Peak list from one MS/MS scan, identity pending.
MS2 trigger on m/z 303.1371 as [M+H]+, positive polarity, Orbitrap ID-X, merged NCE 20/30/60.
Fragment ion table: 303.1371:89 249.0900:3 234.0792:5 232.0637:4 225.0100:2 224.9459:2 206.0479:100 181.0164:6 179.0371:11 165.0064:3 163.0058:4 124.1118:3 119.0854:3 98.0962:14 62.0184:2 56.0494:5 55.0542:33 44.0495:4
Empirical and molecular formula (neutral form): C16H19ClN4. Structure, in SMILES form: Clc1ccc2nc(N3CCN(C4CCC4)CC3)cnc2c1.
